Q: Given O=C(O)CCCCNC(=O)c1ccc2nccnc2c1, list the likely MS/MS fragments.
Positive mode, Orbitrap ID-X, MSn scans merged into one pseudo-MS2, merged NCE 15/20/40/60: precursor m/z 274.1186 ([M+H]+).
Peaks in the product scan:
# MAJOR (> 30 %)
129.0447 [C8H5N2+]; 147.0552; 157.0397 [C9H5N2O+]
# MODERATE (5–30 %)
51.0229 [C4H3+]; 75.0229; 76.0181; 78.0338 [C5H4N+]; 92.0494; 102.0338; 120.0443; 130.0399
